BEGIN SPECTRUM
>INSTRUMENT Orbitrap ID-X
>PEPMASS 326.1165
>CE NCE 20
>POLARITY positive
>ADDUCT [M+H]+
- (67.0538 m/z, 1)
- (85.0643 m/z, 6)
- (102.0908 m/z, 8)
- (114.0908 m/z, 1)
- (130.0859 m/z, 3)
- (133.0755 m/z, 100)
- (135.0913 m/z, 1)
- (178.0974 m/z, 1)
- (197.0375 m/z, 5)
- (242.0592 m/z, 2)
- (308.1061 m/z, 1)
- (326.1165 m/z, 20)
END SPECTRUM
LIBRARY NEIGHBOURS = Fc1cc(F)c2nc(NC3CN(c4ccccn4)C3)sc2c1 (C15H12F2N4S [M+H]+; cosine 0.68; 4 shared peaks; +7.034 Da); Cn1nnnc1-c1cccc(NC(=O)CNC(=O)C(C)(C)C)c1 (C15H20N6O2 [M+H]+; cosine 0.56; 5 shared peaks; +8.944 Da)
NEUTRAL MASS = 325.1096
FORMULA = C14H19N3O4S
FRAGMENTS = 197.0375 C8H9N2O2S+; 133.0755 C8H9N2+; 130.0859 C6H12NO2+; 102.0908 C5H12NO+; 85.0643 C5H9O+
GROUPS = amide, aniline nitrogen, sulfonamide, benzene ring
SMILES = c1ccc2c(c1)N(C)S(=O)(=O)N2CC(=O)NCC1CCCO1
